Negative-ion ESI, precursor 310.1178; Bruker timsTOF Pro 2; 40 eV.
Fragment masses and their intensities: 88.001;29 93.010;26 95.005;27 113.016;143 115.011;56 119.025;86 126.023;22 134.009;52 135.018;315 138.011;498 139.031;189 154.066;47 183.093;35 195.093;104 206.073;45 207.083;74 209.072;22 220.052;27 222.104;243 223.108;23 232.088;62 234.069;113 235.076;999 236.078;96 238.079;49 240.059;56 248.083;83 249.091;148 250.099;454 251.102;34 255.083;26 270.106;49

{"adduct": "[M-H]-", "neutral_mass": "311.1245", "precursor_ion": "C15H15F3N3O-", "fragments": "250.099 C15H12N3O-, 138.011 C5HFN3O-, 135.018 C4H2F3N2-", "formula": "C15H16F3N3O", "groups": "amide, benzene ring, imidazole, trifluoromethyl", "smiles": "n1c[nH]c(C(F)(F)F)c1C(=O)NC(C)c1cccc(C)c1C", "name": "N-[1-(2,3-dimethylphenyl)ethyl]-5-(trifluoromethyl)-1H-imidazole-4-carboxamide"}
